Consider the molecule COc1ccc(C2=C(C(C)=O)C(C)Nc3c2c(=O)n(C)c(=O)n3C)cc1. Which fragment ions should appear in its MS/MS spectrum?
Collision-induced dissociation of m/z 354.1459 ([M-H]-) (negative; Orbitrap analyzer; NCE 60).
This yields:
High, above 30% of base peak	189.0528 [C9H7N3O2-]	204.0761 [C10H10N3O2-]
Mid, 5-30%	41.0027 [C2HO-]	90.0340 [C6H4N-]	147.0552	281.0820	296.1020 [C16H14N3O3-]
Low, below 5%	41.9979 [CNO-]	92.0258	246.0866 [C12H12N3O3-]	324.0967 [C17H14N3O4-]
